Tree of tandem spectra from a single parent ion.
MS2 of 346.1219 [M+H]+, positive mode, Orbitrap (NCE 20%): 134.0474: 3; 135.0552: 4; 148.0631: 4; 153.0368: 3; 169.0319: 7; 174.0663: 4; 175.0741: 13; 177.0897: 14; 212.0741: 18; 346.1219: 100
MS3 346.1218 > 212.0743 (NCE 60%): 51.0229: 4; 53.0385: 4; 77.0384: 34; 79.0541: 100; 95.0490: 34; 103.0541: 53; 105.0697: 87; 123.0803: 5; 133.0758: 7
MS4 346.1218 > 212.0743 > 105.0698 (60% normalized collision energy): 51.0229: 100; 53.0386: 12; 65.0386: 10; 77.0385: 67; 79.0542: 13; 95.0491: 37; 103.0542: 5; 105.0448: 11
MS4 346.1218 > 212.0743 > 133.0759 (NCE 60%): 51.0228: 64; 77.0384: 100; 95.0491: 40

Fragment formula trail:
C17H20N3O3S+ -(C7H6N2O)-> C10H14NO2S+ -(C2H5NO2S)-> C8H9+
1. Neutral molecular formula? C17H19N3O3S
2. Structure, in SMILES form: Cc1ccc(S(=O)(=O)NCCn2cc(-c3ccco3)cn2)cc1C
